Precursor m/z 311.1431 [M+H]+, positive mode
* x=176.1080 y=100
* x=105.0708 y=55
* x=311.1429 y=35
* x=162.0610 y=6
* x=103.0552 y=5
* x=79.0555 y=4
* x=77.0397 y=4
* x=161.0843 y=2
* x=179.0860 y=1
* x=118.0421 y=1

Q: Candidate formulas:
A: C15H22N2O3S (+2.3 ppm), C13H24FO5P (+4.1 ppm), C16H23O4P (+7.8 ppm); 35 CHNOPSFCl formulas within 10 ppm
Q: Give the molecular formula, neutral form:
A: C15H22N2O3S
Q: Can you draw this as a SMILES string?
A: CC(C(=O)NCCN1CCS(=O)(=O)CC1)c1ccccc1
Q: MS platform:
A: Bruker timsTOF Pro 2
Q: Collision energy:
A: stepped 20/40/60 eV
Q: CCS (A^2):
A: 175.7
